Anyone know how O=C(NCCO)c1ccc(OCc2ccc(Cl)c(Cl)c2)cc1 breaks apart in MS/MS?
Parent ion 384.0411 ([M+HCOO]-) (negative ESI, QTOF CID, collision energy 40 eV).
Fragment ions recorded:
```text
92.0259, 10;
93.0340, 4 C6H5O-;
106.0418, 6;
120.0213, 49;
136.0390, 3 C7H6NO2-;
148.0404, 100 C8H6NO2-;
149.0467, 52;
177.0411, 4;
251.0031, 13 C13H9Cl2O-
```
CCS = 263.3
